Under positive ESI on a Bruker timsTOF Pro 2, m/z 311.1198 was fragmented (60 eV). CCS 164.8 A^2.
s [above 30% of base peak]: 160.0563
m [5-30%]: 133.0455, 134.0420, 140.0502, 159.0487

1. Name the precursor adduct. [M+H]+
2. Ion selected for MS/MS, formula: C18H16FN2O2+
3. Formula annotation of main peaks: 160.0563 C10H7FN+, 159.0487 C10H6FN+
4. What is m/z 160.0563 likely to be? C10H7FN+
5. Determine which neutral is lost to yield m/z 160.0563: C8H9NO2
6. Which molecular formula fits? C18H15FN2O2
7. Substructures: imide, benzene ring, pyridine, aryl fluoride
8. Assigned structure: O=C1C2CC=CCC2C(=O)N1Cc1cc(F)cc2cccnc12
9. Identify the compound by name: 2-[(6-fluoroquinolin-8-yl)methyl]-2,3,3a,4,7,7a-hexahydro-1H-isoindole-1,3-dione
